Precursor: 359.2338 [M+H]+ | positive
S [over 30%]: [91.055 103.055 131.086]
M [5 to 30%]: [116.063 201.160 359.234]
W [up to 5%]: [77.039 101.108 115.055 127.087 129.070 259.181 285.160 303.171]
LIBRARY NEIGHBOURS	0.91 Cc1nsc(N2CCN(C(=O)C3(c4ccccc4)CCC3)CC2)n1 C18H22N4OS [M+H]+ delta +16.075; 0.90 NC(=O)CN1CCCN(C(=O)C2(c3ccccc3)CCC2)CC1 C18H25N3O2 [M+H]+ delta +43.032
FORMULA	C21H30N2O3
DIAGNOSTIC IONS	77.039 = phenyl
SMILES	CC(C)COC(=O)N1CCCN(C(=O)C2(c3ccccc3)CCC2)CC1
NAME	2-methylpropyl 4-(1-phenylcyclobutanecarbonyl)-1,4-diazepane-1-carboxylate
INSTRUMENT	Bruker timsTOF Pro 2
COLLISION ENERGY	20/40/60 eV combined
CCS	181.5
